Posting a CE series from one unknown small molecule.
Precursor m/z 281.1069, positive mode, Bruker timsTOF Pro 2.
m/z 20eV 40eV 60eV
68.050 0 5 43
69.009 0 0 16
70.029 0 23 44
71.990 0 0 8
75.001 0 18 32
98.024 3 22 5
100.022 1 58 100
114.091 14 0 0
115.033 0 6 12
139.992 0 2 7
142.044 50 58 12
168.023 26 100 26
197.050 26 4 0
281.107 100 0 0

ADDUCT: [M+H]+
FRAGMENTS: 197.050 C7H9N4OS+; 168.023 C6H6N3OS+; 142.044 C5H8N3S+; 114.091 C6H12NO+; 70.029 C3H4NO+; 69.009 C2HN2O+; 68.050 C4H6N+
FORMULA: C12H16N4O2S
SMILES: O=C(Nc1nc(C2CC2)ns1)N1CCC2(O)CC2C1
